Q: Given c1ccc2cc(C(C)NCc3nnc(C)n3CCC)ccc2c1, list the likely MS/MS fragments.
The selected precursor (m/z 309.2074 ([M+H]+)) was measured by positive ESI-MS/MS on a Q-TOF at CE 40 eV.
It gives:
Peak|m/e|norm. int.|label
1|84.057|27|C3H6N3+
2|96.057|12|C4H6N3+
3|126.103|38|C6H12N3+
4|138.103|36|C7H12N3+
5|153.071|11|C12H9+
6|154.078|7|C12H10+
7|155.086|100|C12H11+
8|155.130|20|C7H15N4+
CCS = 169.6
